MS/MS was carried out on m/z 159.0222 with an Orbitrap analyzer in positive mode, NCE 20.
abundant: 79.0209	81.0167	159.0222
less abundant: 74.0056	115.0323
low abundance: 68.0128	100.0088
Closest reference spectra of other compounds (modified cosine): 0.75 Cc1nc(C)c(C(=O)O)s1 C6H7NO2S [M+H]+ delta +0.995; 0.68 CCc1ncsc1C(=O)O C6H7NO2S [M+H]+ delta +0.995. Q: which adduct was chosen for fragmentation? [M+H]+. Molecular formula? C5H6N2O2S. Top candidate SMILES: CNc1ncc(C(=O)O)s1.
